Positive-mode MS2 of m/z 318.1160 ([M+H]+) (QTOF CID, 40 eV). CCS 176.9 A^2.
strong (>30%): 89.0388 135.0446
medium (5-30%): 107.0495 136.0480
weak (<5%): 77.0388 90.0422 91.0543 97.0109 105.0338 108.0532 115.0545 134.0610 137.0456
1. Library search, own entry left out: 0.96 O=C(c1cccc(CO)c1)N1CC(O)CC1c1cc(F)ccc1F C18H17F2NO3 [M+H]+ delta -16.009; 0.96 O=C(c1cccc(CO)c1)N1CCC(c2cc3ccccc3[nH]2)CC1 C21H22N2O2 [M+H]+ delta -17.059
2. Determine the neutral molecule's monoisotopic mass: 317.1086
3. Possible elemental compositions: C17H19NO3S (+0.5 ppm), C9H23N3O5S2 (+2.6 ppm), C11H25Cl2N3OS (-2.6 ppm); 48 CHNOPSFCl formulas within 10 ppm
4. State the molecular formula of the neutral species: C17H19NO3S
5. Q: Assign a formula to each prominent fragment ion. 135.0446 C8H7O2+, 107.0495 C7H7O+, 105.0338 C7H5O+, 89.0388 C7H5+
6. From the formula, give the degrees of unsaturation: 9
7. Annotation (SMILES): C1C(c2ccsc2)C(CO)CN1C(=O)c1cccc(CO)c1
